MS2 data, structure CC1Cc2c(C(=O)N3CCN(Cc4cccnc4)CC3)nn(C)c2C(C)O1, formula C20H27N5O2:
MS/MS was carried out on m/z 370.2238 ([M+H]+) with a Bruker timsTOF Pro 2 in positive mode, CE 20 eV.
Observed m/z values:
370.2241 1.00 / 327.1809 0.05 / 277.1664 0.67 / 236.1400 0.05 / 193.0978 0.26 / 94.0654 0.21
CCS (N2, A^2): 191.6
